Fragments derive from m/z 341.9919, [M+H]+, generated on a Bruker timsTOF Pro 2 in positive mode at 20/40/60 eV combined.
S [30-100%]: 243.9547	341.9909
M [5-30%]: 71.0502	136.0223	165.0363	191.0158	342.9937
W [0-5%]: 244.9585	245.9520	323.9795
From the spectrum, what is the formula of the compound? C12H12BrN3O2S. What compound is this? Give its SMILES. O=C(Nc1cc(-c2ccc(Br)s2)n[nH]1)C1CCCO1.
